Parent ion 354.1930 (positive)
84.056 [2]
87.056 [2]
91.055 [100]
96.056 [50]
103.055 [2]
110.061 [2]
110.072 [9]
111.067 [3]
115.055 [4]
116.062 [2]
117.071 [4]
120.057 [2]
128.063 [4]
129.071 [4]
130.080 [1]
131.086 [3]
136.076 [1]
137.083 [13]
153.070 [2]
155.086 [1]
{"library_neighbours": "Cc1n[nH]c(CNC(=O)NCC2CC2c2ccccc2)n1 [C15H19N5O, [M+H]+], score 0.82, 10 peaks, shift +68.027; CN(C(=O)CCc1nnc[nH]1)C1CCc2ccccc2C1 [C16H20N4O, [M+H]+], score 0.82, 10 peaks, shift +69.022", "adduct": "[M+H]+", "neutral_mass": "353.1852", "candidate_formulas": "C19H23N5O2 (+1.6 ppm), C11H24F5N5O2 (+2.0 ppm), C14H24ClN9 (+4.0 ppm), C14H23F4N5O (+5.2 ppm), C14H21F2N9 (-8.7 ppm); 35 CHNOPSFCl formulas within 10 ppm", "formula": "C19H23N5O2", "smiles": "Cc1nnc2n1CC(C(N)=O)N(C(=O)CC1CC(c3ccccc3)C1)C2", "name": "3-methyl-7-[2-(3-phenylcyclobutyl)acetyl]-5H,6H,7H,8H-[1,2,4]triazolo[4,3-a]pyrazine-6-carboxamide", "instrument": "Bruker timsTOF Pro 2", "collision_energy": "60 eV", "ccs": "183.0"}
